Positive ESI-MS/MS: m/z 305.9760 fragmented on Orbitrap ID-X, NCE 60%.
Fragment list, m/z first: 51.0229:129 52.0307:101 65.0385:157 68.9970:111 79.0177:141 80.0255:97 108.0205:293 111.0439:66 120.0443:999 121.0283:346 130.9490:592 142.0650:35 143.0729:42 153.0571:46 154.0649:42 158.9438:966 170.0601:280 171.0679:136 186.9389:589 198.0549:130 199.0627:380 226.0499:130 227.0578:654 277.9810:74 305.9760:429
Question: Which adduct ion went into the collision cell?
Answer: [M+H]+
Question: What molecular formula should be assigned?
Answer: C13H8BrNO3
Question: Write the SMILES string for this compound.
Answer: Oc1ccc(-c2nc3cc(O)cc(Br)c3o2)cc1
